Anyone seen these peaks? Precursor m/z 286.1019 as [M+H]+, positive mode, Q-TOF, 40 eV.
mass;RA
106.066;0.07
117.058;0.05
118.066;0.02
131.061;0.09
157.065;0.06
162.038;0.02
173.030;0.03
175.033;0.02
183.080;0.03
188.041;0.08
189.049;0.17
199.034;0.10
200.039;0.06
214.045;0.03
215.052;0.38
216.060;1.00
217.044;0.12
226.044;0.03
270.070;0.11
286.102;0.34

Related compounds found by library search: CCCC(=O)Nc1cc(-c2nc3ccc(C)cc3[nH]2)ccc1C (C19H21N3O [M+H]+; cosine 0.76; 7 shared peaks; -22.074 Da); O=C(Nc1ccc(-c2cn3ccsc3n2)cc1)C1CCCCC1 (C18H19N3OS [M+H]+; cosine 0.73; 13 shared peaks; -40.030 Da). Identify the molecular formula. C15H15N3OS. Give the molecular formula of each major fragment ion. 270.070 C14H12N3OS+, 216.060 C11H10N3S+, 199.034 C11H7N2S+, 117.058 C8H7N+. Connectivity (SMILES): CC(C)C(=O)Nc1ccc(-c2cn3ccsc3n2)cc1.
